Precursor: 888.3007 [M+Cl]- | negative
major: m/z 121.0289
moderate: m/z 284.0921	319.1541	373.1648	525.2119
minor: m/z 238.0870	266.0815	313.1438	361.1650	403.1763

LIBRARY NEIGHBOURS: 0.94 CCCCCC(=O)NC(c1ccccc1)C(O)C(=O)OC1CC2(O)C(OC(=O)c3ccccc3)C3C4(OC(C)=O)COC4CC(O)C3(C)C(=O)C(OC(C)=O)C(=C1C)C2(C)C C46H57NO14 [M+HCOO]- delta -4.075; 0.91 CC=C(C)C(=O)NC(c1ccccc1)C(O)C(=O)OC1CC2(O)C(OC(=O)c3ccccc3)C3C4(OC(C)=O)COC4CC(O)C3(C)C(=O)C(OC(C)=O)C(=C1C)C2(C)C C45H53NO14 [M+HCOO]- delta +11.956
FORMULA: C47H51NO14
SMILES: CC(=O)OC1C(=O)C2(C)C(O)CC3OCC3(OC(C)=O)C2C(OC(=O)c2ccccc2)C2(O)CC(OC(=O)C(O)C(NC(=O)c3ccccc3)c3ccccc3)C(C)=C1C2(C)C
REPORTED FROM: Taxus cuspidata, Taxus baccata and 8 more
INSTRUMENT: Orbitrap ID-X
COLLISION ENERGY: NCE 20
